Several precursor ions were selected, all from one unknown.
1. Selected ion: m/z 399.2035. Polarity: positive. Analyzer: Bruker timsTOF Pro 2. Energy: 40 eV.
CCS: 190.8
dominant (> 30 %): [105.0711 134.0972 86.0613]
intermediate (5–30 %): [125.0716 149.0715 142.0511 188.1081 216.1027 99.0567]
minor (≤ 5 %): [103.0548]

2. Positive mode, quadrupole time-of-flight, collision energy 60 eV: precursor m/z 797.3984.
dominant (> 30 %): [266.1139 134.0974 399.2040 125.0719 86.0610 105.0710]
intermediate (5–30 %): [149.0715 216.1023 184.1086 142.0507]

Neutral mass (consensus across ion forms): 398.1962 from 399.2035 as [M+H]+; 398.1956 from 797.3984 as [2M+H]+
- MolecularFormula: C21H26N4O4
- Top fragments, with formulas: from the [2M+H]+ precursor, 266.1139 C12H16N3O4+, 134.0974 C9H12N+, 125.0719 C6H9N2O+, 105.0710 C8H9+, 86.0610 C4H8NO+
- Inferred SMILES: CCc1nnc(C2CC(O)CN2C(=O)C2CC(=O)N(CCc3ccccc3)C2)o1
- Give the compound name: 4-[(2R,4R)-2-(5-ethyl-1,3,4-oxadiazol-2-yl)-4-hydroxypyrrolidine-1-carbonyl]-1-(2-phenylethyl)pyrrolidin-2-one
